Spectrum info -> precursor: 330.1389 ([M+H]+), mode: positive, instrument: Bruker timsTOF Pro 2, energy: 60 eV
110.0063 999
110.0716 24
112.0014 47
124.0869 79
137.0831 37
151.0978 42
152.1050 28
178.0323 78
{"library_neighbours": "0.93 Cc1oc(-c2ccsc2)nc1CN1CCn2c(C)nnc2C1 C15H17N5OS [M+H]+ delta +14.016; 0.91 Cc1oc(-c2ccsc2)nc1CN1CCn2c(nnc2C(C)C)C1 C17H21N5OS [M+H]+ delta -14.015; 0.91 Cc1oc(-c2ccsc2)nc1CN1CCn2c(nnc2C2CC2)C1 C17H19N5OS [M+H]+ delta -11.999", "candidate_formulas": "C13H20FN5O2S (-1.7 ppm), C16H19N5OS (+1.8 ppm), C17H20N3O2P (+7.0 ppm), C13H29ClNO2PS (-8.8 ppm), C14H29Cl2NOS (-9.3 ppm); 46 CHNOPSFCl formulas within 10 ppm", "formula": "C16H19N5OS", "groups": "tertiary amine; thiophene", "smiles": "CCc1nnc2n1CCN(Cc1nc(-c3ccsc3)oc1C)C2", "name": "4-({3-ethyl-5H,6H,7H,8H-[1,2,4]triazolo[4,3-a]pyrazin-7-yl}methyl)-5-methyl-2-(thiophen-3-yl)-1,3-oxazole"}
